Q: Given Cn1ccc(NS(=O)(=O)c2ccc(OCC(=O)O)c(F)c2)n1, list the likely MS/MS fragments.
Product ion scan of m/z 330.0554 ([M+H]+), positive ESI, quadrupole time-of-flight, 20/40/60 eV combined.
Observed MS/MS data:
330.056 999 C12H13FN3O5S+
264.078 218
205.065 87
204.057 55
191.048 30
190.042 34
165.046 47
160.018 48 C4H6N3O2S+
110.072 28
97.064 560
96.056 833
69.045 53 C3H5N2+
CCS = 176.0
